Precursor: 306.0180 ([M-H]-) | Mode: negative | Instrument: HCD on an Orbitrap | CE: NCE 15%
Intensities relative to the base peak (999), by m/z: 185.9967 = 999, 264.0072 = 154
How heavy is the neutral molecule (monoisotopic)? 307.0263
Formula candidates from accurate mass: C9H7F2N3O7 (+0.2 ppm), C10H11FNO7P (-1.4 ppm), C14H6N5O2P (-2.1 ppm), C12H9N3O5S (-3.3 ppm), C9H11Cl2F4N3 (-4.4 ppm); 34 CHNOPSFCl formulas within 5 ppm
Assigned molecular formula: C12H9N3O5S
Main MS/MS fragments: 264.0072 C10H6N3O4S-
What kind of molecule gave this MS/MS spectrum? Benzoic acids and derivatives
Groups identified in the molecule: ester, amide, nitro, benzene ring, thiazole
Q: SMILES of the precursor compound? c1([N+](=O)[O-])cnc(NC(=O)c2ccccc2OC(C)=O)s1
Title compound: Nitazoxanide
